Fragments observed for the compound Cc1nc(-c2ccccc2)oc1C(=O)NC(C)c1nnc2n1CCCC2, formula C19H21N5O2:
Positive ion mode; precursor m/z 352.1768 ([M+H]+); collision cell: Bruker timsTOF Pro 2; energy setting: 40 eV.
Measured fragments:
m/z 352.1780: 13; 193.1093: 8; 186.0559: 38; 158.0607: 32; 150.1033: 100; 130.0658: 28; 124.0877: 86; 108.0567: 8.
